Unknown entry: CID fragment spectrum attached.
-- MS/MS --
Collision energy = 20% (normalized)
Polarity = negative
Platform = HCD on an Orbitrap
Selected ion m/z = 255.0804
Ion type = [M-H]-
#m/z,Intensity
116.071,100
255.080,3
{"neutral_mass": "256.0882", "precursor_ion": "C11H15N2O3S-", "fragments": "116.071 C5H10NO2-", "formula": "C11H16N2O3S", "rdbe": "5", "groups": "carboxylic acid; amide; thiazole", "smiles": "CCC(C(=O)O)N(C)C(=O)Cc1csc(C)n1"}
